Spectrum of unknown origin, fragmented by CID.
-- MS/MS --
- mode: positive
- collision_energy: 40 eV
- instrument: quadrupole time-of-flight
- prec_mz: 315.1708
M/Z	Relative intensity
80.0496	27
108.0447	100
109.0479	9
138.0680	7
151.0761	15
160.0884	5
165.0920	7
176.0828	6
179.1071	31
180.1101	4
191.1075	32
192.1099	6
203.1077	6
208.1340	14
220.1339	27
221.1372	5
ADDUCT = [M+H]+
FORMULA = C18H22N2O3
NAME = 2-{[3-(3,5-dimethoxyphenyl)pyrrolidin-1-yl]methyl}pyridin-3-ol
SMILES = COc1cc(OC)cc(C2CCN(Cc3ncccc3O)C2)c1
